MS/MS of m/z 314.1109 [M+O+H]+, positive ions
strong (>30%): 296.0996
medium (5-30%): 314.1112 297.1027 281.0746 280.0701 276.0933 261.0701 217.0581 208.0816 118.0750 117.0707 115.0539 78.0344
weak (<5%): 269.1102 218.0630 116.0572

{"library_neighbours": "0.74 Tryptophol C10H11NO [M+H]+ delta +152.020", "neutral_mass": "297.1089", "formula": "C14H14F3N3O", "fragments": "296.0996 C14H13F3N3O+, 281.0746 C13H10F3N3O+, 280.0701 C13H9F3N3O+, 276.0933 C14H12F2N3O+, 261.0701 C13H9F2N3O+", "groups": "aniline nitrogen; benzene ring; aryl fluoride", "name": "1-[(5-ethyl-1,3,4-oxadiazol-2-yl)methyl]-5,6,8-trifluoro-1,2,3,4-tetrahydroquinoline", "smiles": "CCc1nnc(CN2CCCc3c(F)c(F)cc(F)c32)o1", "instrument": "Bruker timsTOF Pro 2", "collision_energy": "stepped 20/40/60 eV", "ccs": "169.6"}
